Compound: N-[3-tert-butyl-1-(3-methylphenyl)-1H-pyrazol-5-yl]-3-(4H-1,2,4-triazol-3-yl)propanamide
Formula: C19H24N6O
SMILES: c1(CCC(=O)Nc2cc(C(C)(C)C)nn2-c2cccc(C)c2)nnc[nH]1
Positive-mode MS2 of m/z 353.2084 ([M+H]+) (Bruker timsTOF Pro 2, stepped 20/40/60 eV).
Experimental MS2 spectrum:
	[96.0563, 14] [C4H6N3+]
	[120.0815, 4]
	[124.0513, 13] [C5H6N3O+]
	[130.0659, 2]
	[132.0697, 5]
	[133.0768, 3]
	[147.0927, 5]
	[174.1036, 33] [C10H12N3+]
	[214.1343, 6] [C13H16N3+]
	[215.1409, 3]
	[230.1659, 61] [C14H20N3+]
	[353.2087, 100] [C19H25N6O+]
Collision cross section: 190.3
